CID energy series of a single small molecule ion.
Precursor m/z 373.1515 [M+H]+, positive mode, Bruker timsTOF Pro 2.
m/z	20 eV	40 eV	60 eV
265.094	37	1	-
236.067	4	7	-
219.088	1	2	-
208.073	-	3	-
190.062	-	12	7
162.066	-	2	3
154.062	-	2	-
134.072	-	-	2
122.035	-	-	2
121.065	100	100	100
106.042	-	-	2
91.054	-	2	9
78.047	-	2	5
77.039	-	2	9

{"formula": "C18H20N4O5", "smiles": "COc1ccc(CN2CC(C(=O)Nc3ccn(CC(=O)O)n3)CC2=O)cc1"}
